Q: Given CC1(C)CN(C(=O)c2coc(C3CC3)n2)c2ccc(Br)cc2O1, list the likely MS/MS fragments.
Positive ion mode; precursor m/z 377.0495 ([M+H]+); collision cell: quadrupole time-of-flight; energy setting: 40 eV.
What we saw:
m/z (Th)	height	Annotation
80.0499	7	C5H6N+
108.0450	7	C6H6NO+
136.0398	100	C7H6NO2+
154.0505	6
230.1053	3	C13H14N2O2+
255.0764	3	C14H11N2O3+
298.1312	3	C17H18N2O3+
CCS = 182.4
